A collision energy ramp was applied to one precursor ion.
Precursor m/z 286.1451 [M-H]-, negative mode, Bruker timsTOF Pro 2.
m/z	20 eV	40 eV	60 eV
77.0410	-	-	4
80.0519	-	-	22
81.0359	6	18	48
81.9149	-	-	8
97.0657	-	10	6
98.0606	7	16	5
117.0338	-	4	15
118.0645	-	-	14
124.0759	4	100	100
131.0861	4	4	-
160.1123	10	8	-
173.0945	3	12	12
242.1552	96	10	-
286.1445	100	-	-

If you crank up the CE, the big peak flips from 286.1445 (C17H20NO3-) to 124.0759 (C7H10NO-).
Fragments: 242.1552 C16H20NO-, 173.0945 C12H13O-, 160.1123 C11H14N-, 124.0759 C7H10NO-, 118.0645 C8H8N-, 117.0338 C8H5O-, 98.0606 C5H8NO-, 97.0657 C6H9O-
Formula: C17H21NO3
Smiles: O=C(O)c1ccccc1C1CCN(C(=O)CC2CC2)CC1
